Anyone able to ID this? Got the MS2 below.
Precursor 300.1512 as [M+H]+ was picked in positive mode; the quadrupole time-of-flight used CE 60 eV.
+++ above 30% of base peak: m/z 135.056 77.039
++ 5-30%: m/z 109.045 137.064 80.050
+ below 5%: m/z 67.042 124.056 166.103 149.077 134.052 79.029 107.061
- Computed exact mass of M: 299.1434
- Fragmentation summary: 135.056 C7H7N2O+, 109.045 C7H6F+, 77.039 C6H5+
- Loss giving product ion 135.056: C10H12FN
- Diagnostic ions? 109.045 = fluorobenzyl, 77.039 = phenyl
- Predicted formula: C17H18FN3O
- Anyone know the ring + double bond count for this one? 10
- Structure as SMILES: O=C(NC1(Cc2ccc(F)cc2)CC1)c1n[nH]c2c1CCC2
